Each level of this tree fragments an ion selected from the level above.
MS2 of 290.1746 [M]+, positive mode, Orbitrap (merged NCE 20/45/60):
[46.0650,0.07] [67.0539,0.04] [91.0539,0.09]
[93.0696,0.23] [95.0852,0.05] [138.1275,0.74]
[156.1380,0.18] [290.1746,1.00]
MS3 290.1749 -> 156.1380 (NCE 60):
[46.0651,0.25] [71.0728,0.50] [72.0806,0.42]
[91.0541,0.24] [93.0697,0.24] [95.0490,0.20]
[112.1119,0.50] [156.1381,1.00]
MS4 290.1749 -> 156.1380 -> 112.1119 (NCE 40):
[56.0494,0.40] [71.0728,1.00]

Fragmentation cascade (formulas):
C17H24NO3+ -(C8H6O2)-> C9H18NO+ -(C2H4O)-> C7H14N+
{"formula": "C17H24NO3+", "name": "Methylhomatropine", "smiles": "C[N+]1(C)C2CCC1CC(OC(=O)C(O)c1ccccc1)C2"}
